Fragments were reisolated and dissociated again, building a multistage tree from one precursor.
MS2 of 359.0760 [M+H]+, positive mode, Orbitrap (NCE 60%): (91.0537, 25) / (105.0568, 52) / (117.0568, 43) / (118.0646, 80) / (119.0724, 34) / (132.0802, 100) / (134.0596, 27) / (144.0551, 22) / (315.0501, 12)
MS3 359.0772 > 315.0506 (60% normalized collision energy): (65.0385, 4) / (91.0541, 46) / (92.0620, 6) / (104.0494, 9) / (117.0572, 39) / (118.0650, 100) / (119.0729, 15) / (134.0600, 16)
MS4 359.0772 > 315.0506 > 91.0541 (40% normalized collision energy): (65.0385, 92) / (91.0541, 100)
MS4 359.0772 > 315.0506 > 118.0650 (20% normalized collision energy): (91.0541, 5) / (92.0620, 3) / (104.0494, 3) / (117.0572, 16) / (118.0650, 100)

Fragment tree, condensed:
C16H15ClF3N2O2+ -(C2H4O)-> C14H11ClF3N2O+ -(C6H3ClF3NO)-> C8H8N+
1. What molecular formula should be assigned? C16H14ClF3N2O2
2. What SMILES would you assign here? FC(F)(F)c1cnc(Oc2ccc(N3CCOCC3)cc2)c(Cl)c1
